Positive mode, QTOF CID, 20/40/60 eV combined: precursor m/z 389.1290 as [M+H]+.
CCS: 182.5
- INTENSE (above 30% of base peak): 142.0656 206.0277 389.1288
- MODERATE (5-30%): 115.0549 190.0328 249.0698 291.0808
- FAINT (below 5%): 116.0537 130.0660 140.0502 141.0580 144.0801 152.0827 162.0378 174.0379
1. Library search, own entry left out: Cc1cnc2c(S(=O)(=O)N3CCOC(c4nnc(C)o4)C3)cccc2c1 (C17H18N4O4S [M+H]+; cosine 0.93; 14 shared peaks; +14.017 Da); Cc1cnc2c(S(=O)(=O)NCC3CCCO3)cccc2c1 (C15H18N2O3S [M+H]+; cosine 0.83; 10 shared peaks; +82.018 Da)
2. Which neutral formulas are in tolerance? C15H27ClF2N2OS2 (-1.1 ppm), C16H14F2N8O2 (+2.4 ppm), C12H22F2N4O6S (-2.8 ppm), C18H20N4O4S (+3.1 ppm), C20H18F2N2O4 (-4.5 ppm); 151 CHNOPSFCl formulas within 10 ppm
3. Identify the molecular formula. C18H20N4O4S
4. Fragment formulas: 291.0808 C14H15N2O3S+, 249.0698 C12H13N2O2S+, 206.0277 C10H8NO2S+, 190.0328 C10H8NOS+, 142.0656 C10H8N+
5. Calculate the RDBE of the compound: 11
6. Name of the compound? 8-{[2-(5-ethyl-1,3,4-oxadiazol-2-yl)morpholin-4-yl]sulfonyl}-3-methylquinoline
7. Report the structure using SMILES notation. CCc1nnc(C2CN(S(=O)(=O)c3cccc4cc(C)cnc34)CCO2)o1
